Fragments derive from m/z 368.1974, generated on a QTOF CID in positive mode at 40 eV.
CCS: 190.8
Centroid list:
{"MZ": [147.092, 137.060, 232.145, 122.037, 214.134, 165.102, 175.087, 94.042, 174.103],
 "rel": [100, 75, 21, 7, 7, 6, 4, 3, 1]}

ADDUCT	[M+H]+
FORMULA	C21H25N3O3
SMILES	c1(CN(C(=O)c2cc(N3CCCC3)ccn2)C2CC2)ccc(O)c(OC)c1
